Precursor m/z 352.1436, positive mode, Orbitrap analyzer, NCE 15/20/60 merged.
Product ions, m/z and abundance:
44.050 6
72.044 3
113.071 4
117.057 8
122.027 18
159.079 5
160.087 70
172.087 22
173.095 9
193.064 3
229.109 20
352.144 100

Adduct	[M+H]+
Formula	C15H21N5O3S
Smiles	Cc1cc(-c2ccncc2)nn1CCNC(=O)CN(C)S(C)(=O)=O
